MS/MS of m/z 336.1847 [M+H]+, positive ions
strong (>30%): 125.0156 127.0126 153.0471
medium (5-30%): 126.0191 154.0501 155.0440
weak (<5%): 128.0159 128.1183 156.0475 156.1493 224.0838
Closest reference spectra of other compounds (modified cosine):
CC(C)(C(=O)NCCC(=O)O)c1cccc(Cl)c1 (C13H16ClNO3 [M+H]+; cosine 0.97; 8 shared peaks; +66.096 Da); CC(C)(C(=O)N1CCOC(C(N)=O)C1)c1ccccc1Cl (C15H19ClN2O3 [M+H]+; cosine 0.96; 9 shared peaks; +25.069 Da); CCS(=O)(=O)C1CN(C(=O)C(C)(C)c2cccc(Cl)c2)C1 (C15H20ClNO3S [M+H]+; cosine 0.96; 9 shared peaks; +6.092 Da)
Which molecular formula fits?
C18H26ClN3O
List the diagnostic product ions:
125.0156 = chlorobenzyl
Please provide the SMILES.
CC(C)(C(=O)N1CCN(C2CCNC2)CC1)c1ccccc1Cl
Instrument:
Bruker timsTOF Pro 2
Which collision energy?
40 eV
Collision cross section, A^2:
178.0
